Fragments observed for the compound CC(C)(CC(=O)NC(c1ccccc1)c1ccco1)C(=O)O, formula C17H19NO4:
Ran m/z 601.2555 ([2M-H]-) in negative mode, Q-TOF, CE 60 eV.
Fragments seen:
126.055; 9 / 154.066; 17 / 157.053; 4 / 172.077; 100 / 186.093; 14 / 256.136; 15 / 282.114; 27 / 300.125; 16
Ion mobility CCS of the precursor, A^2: 237.6
